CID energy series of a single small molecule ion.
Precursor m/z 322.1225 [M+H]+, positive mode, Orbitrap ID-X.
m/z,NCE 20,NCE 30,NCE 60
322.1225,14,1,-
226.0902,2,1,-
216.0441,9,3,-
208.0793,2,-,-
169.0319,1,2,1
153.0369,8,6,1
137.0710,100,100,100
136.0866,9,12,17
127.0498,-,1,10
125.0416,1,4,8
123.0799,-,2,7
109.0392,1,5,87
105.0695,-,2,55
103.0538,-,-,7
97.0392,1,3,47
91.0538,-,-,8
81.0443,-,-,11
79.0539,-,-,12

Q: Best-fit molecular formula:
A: C15H19N3O3S
Q: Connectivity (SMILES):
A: Cc1ccc(S(=O)(=O)NCCCn2ncccc2=O)c(C)c1
